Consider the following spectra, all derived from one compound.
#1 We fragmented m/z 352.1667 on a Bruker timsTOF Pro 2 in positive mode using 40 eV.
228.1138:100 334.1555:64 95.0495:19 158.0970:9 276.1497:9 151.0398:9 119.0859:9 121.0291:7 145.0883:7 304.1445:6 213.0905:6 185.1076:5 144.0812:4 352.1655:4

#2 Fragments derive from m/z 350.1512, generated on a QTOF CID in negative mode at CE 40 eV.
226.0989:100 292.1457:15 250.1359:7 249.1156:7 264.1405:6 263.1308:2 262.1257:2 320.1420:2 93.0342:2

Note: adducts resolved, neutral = 351.1594 from 352.1667 as [M+H]+; 351.1585 from 350.1512 as [M-H]-.
formula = C20H21N3O3
fragments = from the [M+H]+ precursor, 334.1555 C20H20N3O2+; 276.1497 C18H18N3+; 228.1138 C13H14N3O+; 151.0398 C8H7O3+; 95.0495 C6H7O+
smiles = Cc1cc(C)c(-c2cc(NC(=O)c3occ4c3CCOC4)[nH]n2)cc1C
